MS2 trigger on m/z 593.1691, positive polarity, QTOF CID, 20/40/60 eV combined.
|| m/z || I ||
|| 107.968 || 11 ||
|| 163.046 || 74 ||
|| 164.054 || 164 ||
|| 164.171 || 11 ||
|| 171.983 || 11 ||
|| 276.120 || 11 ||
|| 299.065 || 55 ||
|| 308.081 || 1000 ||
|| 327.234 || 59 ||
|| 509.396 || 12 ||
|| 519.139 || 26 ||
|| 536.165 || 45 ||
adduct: [2M+Na]+
formula: C10H15N5O3S
precursor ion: C20H30N10NaO6S2+
smiles: CCn1c(SC(C)C(=O)N2CCNC2=O)n[nH]c1=O
